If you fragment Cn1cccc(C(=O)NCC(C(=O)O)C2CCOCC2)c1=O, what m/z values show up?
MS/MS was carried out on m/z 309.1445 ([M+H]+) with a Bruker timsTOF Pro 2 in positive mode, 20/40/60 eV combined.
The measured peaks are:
Major: 95.0500 [C6H7O+] / 136.0403 [C7H6NO2+] / 139.0764 [C8H11O2+] / 291.1345 [C15H19N2O4+]. Moderate: 165.0667 [C8H9N2O2+] / 309.1450 [C15H21N2O5+]. Minor: 78.0345 [C5H4N+] / 80.0501 [C5H6N+] / 91.0547 [C7H7+] / 93.0707 [C7H9+] / 95.0862 [C7H11+] / 97.0657 [C6H9O+] / 108.0454 [C6H6NO+].
